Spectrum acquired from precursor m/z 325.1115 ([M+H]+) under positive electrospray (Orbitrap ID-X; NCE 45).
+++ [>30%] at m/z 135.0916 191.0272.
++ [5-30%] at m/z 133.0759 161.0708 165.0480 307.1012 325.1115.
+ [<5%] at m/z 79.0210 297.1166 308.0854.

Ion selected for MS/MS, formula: C17H17N4OS+
Chemical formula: C17H16N4OS
Inferred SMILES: Cc1nc2cc(NC(=O)c3ncnc4c3CCCC4)ccc2s1
